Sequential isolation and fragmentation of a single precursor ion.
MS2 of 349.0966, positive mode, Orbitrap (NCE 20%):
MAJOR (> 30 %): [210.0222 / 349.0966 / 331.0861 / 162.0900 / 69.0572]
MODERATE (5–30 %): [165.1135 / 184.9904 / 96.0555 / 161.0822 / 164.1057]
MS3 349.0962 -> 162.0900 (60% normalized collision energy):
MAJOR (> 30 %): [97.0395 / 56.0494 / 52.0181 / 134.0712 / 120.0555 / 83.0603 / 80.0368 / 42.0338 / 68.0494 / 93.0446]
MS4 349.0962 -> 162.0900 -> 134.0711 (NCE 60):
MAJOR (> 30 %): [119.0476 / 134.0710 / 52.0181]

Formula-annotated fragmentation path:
C15H17N4O4S+ -(C7H7O4S)-> C8H10N4+ -(CH2N)-> C7H8N3+
{"adduct": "[M+H]+", "formula": "C15H16N4O4S", "smiles": "O=C(O)c1ccccc1S(=O)(=O)N1CCN(c2cnccn2)CC1"}
